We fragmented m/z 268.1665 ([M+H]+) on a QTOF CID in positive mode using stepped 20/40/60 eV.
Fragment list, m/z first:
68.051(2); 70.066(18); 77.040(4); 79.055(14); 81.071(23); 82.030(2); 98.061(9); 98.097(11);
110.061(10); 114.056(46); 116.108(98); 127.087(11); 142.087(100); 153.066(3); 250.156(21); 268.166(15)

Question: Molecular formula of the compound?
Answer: C13H21N3O3
Question: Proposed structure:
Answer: Cc1cc(CCNC(=O)N2CCCC2CCO)on1
